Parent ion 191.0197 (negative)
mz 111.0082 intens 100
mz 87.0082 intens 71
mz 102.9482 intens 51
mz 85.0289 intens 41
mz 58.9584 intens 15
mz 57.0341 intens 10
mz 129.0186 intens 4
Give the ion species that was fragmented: [M-H]-. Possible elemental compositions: C6H8O7 (-0.1 ppm), C7H7ClF2N2 (+2.1 ppm), C7H12O2S2 (-4.7 ppm). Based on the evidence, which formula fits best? C6H8O7. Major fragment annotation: 111.0082 C5H3O3-; 87.0082 C3H3O3-; 85.0289 C4H5O2-. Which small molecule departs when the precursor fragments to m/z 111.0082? CH4O4. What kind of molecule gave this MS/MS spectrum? Tricarboxylic acids and derivatives. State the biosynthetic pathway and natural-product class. Fatty acids > Fatty Acids and Conjugates > Hydroxy fatty acids. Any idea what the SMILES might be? OC(=O)CC(O)(CC(=O)O)C(=O)O. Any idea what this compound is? citric acid. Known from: Caenorhabditis elegans, Aronia melanocarpa and others. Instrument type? Orbitrap ID-X. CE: 30% (normalized).
